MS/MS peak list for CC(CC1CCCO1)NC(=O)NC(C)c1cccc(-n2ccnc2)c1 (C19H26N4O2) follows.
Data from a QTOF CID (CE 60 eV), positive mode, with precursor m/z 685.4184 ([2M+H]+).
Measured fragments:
343.2111 40
214.0998 100
188.1173 14
171.0907 11
171.0876 8
Ion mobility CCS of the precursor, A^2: 253.2
